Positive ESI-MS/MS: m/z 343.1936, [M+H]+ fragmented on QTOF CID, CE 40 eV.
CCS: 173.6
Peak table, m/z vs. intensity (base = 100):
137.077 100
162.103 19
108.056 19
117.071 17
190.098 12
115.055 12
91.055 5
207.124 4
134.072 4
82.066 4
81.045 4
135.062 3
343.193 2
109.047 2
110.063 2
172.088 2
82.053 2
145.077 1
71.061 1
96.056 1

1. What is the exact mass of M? 342.1856
2. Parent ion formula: C19H24FN4O+
3. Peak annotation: 207.124 C10H15N4O+, 190.098 C10H12N3O+, 137.077 C9H10F+
4. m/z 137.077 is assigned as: C9H10F+
5. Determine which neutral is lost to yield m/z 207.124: C9H9F
6. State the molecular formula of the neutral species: C19H23FN4O
7. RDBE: 10
8. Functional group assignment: amide, aniline nitrogen, benzene ring, piperidine, aryl fluoride
9. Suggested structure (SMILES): C1CC(C(=O)NC(C)c2ccc(C)c(F)c2)CCN1c1cnccn1
